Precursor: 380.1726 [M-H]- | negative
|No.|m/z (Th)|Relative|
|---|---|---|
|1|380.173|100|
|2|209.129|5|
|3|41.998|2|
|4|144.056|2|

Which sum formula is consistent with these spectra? C20H23N5O3. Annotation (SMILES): CC1CC(C)CC2(C1)NC(=O)N(CC(=O)Nc1ccc3nccnc3c1)C2=O. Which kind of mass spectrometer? Orbitrap ID-X. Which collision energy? NCE 20%.
